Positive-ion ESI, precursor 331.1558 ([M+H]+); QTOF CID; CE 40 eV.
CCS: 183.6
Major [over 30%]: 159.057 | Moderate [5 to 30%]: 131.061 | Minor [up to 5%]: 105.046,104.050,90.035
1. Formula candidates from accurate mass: C20H18N4O (+1.4 ppm), C12H19F5N4O (+1.9 ppm), C12H28ClN2O4P (+3.0 ppm), C11H24ClFN4O4 (+4.6 ppm); 50 CHNOPSFCl formulas within 10 ppm
2. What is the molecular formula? C20H18N4O
3. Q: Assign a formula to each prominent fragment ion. 159.057 C9H7N2O+, 131.061 C8H7N2+
4. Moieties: amide, nitrile, benzene ring, pyridine, imidazole
5. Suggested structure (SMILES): c1ccc2c(C(=O)N(CC=C)Cc3ccc(C#N)cc3)nc(C)n2c1
